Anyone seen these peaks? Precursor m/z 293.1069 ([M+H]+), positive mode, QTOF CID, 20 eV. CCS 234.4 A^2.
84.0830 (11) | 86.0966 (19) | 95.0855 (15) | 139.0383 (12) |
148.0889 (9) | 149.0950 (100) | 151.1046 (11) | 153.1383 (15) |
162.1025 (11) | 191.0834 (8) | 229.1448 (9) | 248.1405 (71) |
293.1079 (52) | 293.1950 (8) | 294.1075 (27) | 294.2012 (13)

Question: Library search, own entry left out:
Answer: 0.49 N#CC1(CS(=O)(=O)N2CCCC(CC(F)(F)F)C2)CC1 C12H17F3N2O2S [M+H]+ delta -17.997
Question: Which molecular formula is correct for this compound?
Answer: C13H16N4O2S
Question: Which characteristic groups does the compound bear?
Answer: nitrile; sulfonamide; pyridine
Question: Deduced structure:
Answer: CN1CCN(S(=O)(=O)CC2(C#N)CC2)c2cnccc21
